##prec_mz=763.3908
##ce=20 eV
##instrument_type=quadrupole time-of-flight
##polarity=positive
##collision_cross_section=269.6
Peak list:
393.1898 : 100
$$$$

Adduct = [2M+Na]+
Formula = C20H26N4O3
